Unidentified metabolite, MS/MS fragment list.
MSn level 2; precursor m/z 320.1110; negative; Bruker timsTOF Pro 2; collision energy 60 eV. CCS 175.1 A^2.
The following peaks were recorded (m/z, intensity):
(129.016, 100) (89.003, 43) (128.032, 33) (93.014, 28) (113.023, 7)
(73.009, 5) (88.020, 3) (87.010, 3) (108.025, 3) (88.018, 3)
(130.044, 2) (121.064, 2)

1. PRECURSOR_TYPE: [M-H]-
2. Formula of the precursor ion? C17H16F2NO3-
3. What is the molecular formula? C17H17F2NO3
4. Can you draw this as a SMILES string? COCc1cccc(CNC(=O)COc2cc(F)cc(F)c2)c1
5. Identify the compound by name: 2-(3,5-difluorophenoxy)-N-{[3-(methoxymethyl)phenyl]methyl}acetamide
